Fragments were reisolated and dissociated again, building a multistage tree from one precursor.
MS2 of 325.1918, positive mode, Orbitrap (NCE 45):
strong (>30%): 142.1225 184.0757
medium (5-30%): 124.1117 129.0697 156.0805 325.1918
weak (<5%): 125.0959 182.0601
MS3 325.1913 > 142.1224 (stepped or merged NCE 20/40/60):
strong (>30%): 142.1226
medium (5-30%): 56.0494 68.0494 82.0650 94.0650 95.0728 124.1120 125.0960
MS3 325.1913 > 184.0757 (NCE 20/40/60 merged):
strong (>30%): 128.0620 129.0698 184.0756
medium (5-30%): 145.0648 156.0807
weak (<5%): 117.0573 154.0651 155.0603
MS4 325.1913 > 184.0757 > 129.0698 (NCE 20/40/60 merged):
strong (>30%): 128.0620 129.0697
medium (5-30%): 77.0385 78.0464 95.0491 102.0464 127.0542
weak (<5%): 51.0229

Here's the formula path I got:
C20H25N2O2+ -(C12H9NO)-> C8H16NO+
C20H25N2O2+ -(C8H15NO)-> C12H10NO+ -(C2HNO)-> C10H9+
- Which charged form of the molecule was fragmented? [M+H]+
- Neutral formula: C20H24N2O2
- Elucidated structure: OCC1(CC)CCN(C(=O)c2cncc(-c3ccccc3)c2)CC1
